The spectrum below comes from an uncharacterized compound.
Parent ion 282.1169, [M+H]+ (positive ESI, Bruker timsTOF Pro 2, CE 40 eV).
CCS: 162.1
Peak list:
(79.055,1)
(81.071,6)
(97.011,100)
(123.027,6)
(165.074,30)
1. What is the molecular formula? C14H19NO3S
2. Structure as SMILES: O=C(O)CCNC(=O)C1(c2cccs2)CCCCC1
